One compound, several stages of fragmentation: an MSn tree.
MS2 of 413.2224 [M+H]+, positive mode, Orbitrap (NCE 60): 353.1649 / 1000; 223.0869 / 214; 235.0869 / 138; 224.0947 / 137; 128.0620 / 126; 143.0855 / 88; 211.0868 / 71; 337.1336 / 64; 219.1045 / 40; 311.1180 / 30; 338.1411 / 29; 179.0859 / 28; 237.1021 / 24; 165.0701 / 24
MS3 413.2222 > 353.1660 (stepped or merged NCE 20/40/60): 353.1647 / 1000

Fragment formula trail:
C27H29N2O2+ -(C3H8O)-> C24H21N2O+
Formula: C27H28N2O2
Smiles: CC(C)Oc1ccc(-n2cnc3cc(C=Cc4ccc(C(C)(C)O)cc4)ccc32)cc1
Name: (E)-LHF-535
